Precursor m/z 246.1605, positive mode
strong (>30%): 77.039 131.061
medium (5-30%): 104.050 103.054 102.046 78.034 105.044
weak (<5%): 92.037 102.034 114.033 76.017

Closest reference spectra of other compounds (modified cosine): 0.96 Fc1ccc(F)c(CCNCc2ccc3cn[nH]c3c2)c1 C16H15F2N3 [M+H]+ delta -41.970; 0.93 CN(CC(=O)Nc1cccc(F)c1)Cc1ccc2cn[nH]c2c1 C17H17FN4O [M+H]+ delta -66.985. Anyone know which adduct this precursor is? [M+H]+. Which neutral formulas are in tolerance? C14H19N3O (+1.7 ppm), C9H19F4N3 (+7.0 ppm), C7H16FN9 (+8.0 ppm); 6 CHNOPSFCl formulas within 10 ppm. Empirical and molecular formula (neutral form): C14H19N3O. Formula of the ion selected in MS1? C14H20N3O+. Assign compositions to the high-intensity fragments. 131.061 C8H7N2+; 78.034 C5H4N+; 77.039 C6H5+. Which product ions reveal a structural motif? 77.039 = phenyl. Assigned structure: CC1CCOCCN1Cc1ccc2cn[nH]c2c1. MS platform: Bruker timsTOF Pro 2. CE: 60 eV. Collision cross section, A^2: 157.8.
